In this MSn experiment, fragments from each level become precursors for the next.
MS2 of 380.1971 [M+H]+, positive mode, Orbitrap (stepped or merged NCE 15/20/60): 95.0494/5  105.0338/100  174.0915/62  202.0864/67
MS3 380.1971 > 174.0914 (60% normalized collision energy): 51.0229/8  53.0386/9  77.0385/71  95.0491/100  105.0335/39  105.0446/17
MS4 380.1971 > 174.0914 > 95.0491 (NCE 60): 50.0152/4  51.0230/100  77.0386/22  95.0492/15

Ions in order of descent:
C22H26N3O3+ -(C11H14N2O2)-> C11H12NO+
Question: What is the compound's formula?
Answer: C22H25N3O3
Question: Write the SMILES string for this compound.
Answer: CN(C)C(=O)Cc1ccc(NC(=O)C2CCCN2C(=O)c2ccccc2)cc1
